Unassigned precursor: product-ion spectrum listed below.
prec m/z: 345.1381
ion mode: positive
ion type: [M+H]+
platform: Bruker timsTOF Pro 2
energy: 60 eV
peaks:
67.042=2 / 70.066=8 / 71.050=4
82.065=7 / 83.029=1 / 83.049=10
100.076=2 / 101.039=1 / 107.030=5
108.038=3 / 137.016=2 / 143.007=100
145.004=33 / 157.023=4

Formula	C16H22ClFN2O3
Smiles	CC(C)C(NC(=O)NCC1(O)CCOC1)c1ccc(Cl)cc1F
